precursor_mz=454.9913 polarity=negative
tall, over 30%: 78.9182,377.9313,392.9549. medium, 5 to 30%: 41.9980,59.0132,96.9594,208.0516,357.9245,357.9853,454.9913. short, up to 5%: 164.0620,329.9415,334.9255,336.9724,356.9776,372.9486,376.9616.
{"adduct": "[M-H]-", "neutral_mass": "456.0000", "formula": "C17H15BrClFN4O3", "fragments": "392.9549 C15H8BrClFN4O-; 78.9182 Br-; 41.9980 CNO-", "name": "Selumetinib", "smiles": "Cn1cnc2c(F)c(Nc3ccc(Br)cc3Cl)c(C(=O)NOCCO)cc21", "instrument": "Orbitrap ID-X", "collision_energy": "NCE 30%"}
